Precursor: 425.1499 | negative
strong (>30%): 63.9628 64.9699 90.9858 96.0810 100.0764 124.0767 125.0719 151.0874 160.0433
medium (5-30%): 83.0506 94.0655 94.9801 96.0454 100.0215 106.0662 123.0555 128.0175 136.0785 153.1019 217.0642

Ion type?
[M+HCOO]-
Based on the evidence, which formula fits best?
C17H24N4O4S
Please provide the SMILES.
CNC(=O)C1CCS(=O)(=O)C12CN(C(=O)NCc1cnc(C)cc1C)C2
MS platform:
Bruker timsTOF Pro 2
Energy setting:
60 eV
CCS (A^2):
197.6
